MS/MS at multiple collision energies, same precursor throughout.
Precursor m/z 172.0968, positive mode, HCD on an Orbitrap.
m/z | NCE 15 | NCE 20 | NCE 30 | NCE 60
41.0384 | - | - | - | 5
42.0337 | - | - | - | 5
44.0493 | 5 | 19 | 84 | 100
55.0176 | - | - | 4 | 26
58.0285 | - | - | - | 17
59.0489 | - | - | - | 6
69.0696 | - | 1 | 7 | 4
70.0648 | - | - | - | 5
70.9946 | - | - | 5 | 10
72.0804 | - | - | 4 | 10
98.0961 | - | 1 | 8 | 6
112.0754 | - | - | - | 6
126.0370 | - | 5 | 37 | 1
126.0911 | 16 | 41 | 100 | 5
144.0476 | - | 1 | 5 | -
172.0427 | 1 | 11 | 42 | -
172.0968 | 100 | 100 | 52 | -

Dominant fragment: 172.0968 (C8H14NO3+) at low energy, 44.0493 (C2H6N+) at high energy.
Q: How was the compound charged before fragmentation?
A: [M+H]+
Q: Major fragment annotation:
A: 126.0911 C7H12NO+, 72.0804 C4H10N+, 58.0285 C2H4NO+, 55.0176 C3H3O+, 44.0493 C2H6N+
Q: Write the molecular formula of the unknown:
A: C8H13NO3
Q: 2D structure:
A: CN1CC(C)(C(=O)O)CCC1=O
